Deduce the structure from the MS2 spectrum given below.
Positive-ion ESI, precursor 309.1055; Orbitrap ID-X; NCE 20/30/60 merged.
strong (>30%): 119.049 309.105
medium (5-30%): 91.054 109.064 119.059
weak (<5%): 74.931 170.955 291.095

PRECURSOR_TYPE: [M+H]+
Which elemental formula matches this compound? C18H16N2OS
Assigned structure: Cc1ccc(C(=O)Nc2ncc(Cc3ccccc3)s2)cc1
